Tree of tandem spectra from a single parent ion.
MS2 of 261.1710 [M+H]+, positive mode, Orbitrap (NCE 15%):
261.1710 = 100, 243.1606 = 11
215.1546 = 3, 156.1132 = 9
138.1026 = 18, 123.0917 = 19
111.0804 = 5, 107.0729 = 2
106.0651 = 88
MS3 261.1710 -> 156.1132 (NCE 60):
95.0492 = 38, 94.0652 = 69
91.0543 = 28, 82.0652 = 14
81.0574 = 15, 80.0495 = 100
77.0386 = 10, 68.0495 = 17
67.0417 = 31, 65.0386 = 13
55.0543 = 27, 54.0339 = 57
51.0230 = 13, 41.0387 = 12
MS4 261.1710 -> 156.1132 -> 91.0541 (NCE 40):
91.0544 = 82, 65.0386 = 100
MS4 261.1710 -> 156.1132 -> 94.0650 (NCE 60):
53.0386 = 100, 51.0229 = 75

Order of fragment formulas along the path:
C14H21N4O+ -(C7H7N)-> C7H14N3O+ -(H7N3O)-> C7H7+
C14H21N4O+ -(C7H7N)-> C7H14N3O+ -(CH6N2O)-> C6H8N+
{"formula": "C14H20N4O", "smiles": "c1(CC(O)C(C)C)cn(C(C)c2ccccn2)nn1", "name": "3-methyl-1-{1-[(1S)-1-(pyridin-2-yl)ethyl]-1H-1,2,3-triazol-4-yl}butan-2-ol"}
